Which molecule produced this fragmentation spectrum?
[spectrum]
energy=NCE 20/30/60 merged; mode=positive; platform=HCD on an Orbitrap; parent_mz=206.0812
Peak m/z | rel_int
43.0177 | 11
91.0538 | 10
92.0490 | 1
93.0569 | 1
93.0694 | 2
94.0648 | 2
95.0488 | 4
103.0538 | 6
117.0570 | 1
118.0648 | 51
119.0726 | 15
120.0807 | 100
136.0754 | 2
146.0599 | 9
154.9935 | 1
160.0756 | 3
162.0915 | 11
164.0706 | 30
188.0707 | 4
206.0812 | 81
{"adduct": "[M+H]+", "neutral_losses": "C2H2O (ketene) to 164.0706", "formula": "C11H11NO3", "smiles": "CC(=O)N1CCc2cc(C(=O)O)ccc21"}
